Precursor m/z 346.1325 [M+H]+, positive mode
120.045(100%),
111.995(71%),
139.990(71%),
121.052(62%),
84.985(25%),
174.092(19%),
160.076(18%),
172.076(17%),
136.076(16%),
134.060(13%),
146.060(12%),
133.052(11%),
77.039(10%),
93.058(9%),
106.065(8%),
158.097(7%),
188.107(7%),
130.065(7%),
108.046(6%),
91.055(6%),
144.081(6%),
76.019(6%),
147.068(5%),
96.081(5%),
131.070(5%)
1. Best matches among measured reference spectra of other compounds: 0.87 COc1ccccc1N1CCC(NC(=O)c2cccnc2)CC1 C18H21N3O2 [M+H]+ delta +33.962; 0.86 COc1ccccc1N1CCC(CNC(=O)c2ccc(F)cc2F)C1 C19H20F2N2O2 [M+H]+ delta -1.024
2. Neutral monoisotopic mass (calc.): 345.1244
3. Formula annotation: C18H20ClN3O2
4. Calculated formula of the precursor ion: C18H21ClN3O2+
5. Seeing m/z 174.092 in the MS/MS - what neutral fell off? C7H9ClN2O
6. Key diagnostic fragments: 77.039 = phenyl
7. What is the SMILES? C(NC(=O)c1ccncc1Cl)C1CCN(c2ccccc2OC)C1
8. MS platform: Bruker timsTOF Pro 2
9. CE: 60 eV
10. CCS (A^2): 182.0
